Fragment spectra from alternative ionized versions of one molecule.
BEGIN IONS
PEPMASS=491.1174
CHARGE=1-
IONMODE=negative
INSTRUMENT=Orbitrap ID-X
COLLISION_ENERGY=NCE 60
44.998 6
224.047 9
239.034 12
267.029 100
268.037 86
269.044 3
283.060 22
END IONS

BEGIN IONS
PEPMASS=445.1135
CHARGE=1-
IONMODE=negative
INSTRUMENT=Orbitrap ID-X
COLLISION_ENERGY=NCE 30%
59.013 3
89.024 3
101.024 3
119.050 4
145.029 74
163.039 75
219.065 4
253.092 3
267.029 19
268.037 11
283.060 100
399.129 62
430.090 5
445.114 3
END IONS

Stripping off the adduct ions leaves 446.1192 from 491.1174 as [M+HCOO]-; 446.1208 from 445.1135 as [M-H]-.
1. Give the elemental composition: C22H22O10
2. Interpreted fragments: from the [M+HCOO]- precursor, 283.060 C16H11O5-; 268.037 C15H8O5-; 267.029 C15H7O5-; 239.034 C14H7O4-; 224.047 C14H8O3-
3. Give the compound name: Oroxylin 7-O-glucoside
4. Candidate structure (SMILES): COc1c(OC2OC(CO)C(O)C(O)C2O)cc2oc(-c3ccccc3)cc(=O)c2c1O
